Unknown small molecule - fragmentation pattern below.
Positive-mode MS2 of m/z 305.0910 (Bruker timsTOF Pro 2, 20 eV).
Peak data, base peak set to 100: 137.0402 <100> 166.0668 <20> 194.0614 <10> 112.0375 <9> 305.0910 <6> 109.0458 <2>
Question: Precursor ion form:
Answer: [M+H]+
Question: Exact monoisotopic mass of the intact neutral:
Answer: 304.0835
Question: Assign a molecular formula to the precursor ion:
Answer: C13H13F4N2O2+
Question: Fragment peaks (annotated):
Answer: 194.0614 C10H9FNO2+; 166.0668 C9H9FNO+; 137.0402 C8H6FO+; 112.0375 C3H5F3N+
Question: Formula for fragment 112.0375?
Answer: C3H5F3N+
Question: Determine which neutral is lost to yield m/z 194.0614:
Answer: C3H4F3N
Question: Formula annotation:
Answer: C13H12F4N2O2
Question: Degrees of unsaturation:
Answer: 7
Question: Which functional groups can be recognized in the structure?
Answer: amide; lactam; benzene ring; trifluoromethyl; aryl fluoride
Question: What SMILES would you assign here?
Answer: Cc1cc(F)cc(C(=O)N2CC(=O)N(CC(F)(F)F)C2)c1
